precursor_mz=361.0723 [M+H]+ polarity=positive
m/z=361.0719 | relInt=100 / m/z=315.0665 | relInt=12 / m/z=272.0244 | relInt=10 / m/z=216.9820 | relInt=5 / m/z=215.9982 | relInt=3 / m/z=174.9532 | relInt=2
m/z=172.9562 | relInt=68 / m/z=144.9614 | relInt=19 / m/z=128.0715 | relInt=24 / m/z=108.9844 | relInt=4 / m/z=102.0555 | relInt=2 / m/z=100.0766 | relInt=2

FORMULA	C15H18Cl2N2O4
PRECURSOR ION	C15H19Cl2N2O4+
FRAGMENTS	172.9562 C7H3Cl2O+, 144.9614 C6H3Cl2+, 128.0715 C6H10NO2+
NAME	2-({[4-(2,5-dichlorobenzoyl)morpholin-2-yl]methyl}(methyl)amino)acetic acid
SMILES	CN(CC(=O)O)CC1CN(C(=O)c2cc(Cl)ccc2Cl)CCO1
INSTRUMENT	Bruker timsTOF Pro 2
COLLISION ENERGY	stepped 20/40/60 eV
CCS	176.7
